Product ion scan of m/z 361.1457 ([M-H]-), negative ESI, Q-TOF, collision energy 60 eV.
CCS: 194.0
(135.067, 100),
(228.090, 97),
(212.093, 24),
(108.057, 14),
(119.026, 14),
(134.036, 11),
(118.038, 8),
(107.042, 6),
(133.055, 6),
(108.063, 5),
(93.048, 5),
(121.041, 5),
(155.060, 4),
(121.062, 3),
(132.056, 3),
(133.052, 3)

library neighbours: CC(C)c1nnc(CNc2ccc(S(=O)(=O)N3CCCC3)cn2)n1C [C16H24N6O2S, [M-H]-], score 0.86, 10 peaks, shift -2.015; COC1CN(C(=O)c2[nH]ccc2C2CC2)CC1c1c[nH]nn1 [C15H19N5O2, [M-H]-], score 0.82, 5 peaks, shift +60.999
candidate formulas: C16H22N6O2S (+1.3 ppm), C11H22F4N6OS (+4.9 ppm), C13H28FO8P (+6.6 ppm), C18H20F2N4O2 (-6.8 ppm), C16H24F6S (+7.4 ppm); 86 CHNOPSFCl formulas within 10 ppm
formula: C16H22N6O2S
precursor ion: C16H21N6O2S-
fragments: 212.093 C11H10N5-, 135.067 C6H7N4-, 108.057 C5H6N3-
smiles: n1(C)c(CNc2ccc(S(=O)(=O)N3CCCC3)cn2)nnc1C1CC1
